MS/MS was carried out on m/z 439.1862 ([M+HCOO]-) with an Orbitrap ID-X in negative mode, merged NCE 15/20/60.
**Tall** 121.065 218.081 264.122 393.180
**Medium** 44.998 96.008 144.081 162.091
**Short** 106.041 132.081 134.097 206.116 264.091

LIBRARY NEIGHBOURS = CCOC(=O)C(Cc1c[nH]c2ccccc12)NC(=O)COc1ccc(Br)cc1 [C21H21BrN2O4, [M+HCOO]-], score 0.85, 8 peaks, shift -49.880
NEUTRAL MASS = 394.1893
FORMULA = C23H26N2O4
FRAGMENTS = 393.180 C23H25N2O4-, 264.122 C14H18NO4-, 218.081 C12H12NO3-, 121.065 C8H9O-, 44.998 CHO2-
SMILES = O(CC)C(=O)C(Cc1c[nH]c2ccccc12)NC(=O)COc1ccc(CC)cc1
